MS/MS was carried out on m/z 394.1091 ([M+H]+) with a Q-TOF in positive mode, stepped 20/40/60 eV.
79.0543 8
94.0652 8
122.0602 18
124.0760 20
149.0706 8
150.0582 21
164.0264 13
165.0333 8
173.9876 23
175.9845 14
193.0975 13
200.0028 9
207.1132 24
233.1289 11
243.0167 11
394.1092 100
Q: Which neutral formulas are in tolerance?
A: C10H23Cl2FN7O2P (+1.6 ppm), C19H21Cl2N3O2 (+1.9 ppm), C14H15N7O7 (-3.7 ppm), C17H16F5NO4 (+4.8 ppm), C16H25FNO3PS2 (+5.3 ppm); 151 CHNOPSFCl formulas within 10 ppm
Q: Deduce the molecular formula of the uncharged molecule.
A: C19H21Cl2N3O2
Q: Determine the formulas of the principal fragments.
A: 207.1132 C11H15N2O2+; 173.9876 C7H6Cl2N+; 124.0760 C7H10NO+
Q: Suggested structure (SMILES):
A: O=C(c1noc2c1CCCC2)N1CCCN(c2ccc(Cl)c(Cl)c2)CC1
Q: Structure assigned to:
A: 3-[4-(3,4-dichlorophenyl)-1,4-diazepane-1-carbonyl]-4,5,6,7-tetrahydro-1,2-benzoxazole
